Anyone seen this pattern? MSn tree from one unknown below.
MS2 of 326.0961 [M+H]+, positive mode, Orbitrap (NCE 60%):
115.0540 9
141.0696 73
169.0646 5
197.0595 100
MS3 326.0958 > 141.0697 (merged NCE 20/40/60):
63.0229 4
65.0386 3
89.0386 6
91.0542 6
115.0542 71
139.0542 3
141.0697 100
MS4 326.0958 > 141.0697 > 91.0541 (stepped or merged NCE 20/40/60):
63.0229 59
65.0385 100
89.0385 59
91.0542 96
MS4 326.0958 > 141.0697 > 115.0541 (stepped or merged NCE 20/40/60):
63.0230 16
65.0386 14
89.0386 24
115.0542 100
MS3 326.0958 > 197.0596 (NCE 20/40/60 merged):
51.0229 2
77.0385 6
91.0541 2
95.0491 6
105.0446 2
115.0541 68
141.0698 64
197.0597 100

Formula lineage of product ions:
C17H16N3O2S+ -(C6H7N3O2S)-> C11H9+ -(C4H2)-> C7H7+
C17H16N3O2S+ -(C6H7N3O2S)-> C11H9+ -(C2H2)-> C9H7+
C17H16N3O2S+ -(C4H7N3S)-> C13H9O2+
1. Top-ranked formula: C17H15N3O2S
2. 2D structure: CCc1nnc(NC(=O)c2ccc(Oc3ccccc3)cc2)s1
